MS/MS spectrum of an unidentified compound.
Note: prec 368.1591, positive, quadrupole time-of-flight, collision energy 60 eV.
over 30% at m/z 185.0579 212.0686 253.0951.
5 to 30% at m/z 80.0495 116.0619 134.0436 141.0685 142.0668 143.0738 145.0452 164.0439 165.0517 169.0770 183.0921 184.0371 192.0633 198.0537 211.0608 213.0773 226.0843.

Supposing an [M+H]+ ion, M works out to 368.1591 - 1.0073 = 367.1518 Da.
75 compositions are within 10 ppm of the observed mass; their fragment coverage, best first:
C16H17N9O2 +3.5 ppm, 100%
C19H24F2NO2P +1.5 ppm, 97%
C18H20F3N3O2 +2.9 ppm, 97%
C20H21N3O4 -3.8 ppm, 97%
The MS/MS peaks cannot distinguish C18H20F3N3O2 from C16H17N9O2. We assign C18H20F3N3O2 (+2.9 ppm error, RDBE 9).
Working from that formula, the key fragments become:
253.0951 C13H12F3N2+, loss of C5H9NO2
226.0843 C12H11F3N+, loss of C6H10N2O2
212.0686 C11H9F3N+, loss of C7H12N2O2
211.0608 C11H8F3N+, loss of C7H13N2O2
198.0537 C10H7F3N+, loss of C8H14N2O2
184.0371 C9H5F3N+, loss of C9H16N2O2
183.0921 C12H11N2+, loss of C6H10F3NO2
80.0495 C5H6N+, loss of C13H15F3N2O2
The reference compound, N(Cc1ccc(-n2nc(C)cc2C)cc1C(F)(F)F)C(=O)C1CCCO1, has the formula C18H20F3N3O2.
